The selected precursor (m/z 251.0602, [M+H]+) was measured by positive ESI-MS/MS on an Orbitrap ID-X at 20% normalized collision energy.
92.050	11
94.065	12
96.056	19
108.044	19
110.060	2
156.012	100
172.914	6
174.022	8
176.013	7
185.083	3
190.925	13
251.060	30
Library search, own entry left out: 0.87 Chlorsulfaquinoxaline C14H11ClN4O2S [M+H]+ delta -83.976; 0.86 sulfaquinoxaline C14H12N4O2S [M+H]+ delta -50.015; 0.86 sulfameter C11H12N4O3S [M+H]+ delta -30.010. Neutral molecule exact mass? 250.0524. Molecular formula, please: C10H10N4O2S. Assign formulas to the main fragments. 156.012 C6H6NO2S+, 96.056 C4H6N3+, 94.065 C6H8N+. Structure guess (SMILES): Nc1ccc(S(=O)(=O)Nc2ncccn2)cc1. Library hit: sulfadiazine.
